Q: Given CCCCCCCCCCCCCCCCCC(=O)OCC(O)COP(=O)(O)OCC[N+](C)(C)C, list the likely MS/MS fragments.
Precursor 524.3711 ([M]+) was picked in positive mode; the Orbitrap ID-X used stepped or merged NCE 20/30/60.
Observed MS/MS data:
184.0732 100 C5H15NO4P+
104.1066 46 C5H14NO+
86.0960 38 C5H12N+
524.3709 28 C26H55NO7P+
124.9994 18 C2H6O4P+
60.0804 10 C3H10N+
